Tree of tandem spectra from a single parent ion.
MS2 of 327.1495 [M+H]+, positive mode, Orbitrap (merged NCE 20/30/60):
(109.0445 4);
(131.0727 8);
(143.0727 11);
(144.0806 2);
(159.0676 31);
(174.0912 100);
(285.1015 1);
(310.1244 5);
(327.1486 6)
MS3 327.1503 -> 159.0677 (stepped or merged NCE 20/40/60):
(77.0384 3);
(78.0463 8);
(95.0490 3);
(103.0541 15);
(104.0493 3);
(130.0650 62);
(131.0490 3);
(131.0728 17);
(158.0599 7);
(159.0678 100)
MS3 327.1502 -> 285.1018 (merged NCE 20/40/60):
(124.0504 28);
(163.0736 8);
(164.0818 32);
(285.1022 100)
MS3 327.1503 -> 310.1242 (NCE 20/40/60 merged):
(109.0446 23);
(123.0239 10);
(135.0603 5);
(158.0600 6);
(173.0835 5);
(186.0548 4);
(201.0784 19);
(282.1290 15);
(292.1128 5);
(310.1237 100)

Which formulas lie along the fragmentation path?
C19H20FN2O2+ -(C9H11FNO)-> C10H9NO+
C19H20FN2O2+ -(H3N)-> C19H17FNO2+
1. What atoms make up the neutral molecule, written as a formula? C19H19FN2O2
2. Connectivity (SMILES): COc1ccc2[nH]cc(CCNC(=O)Cc3ccc(F)cc3)c2c1
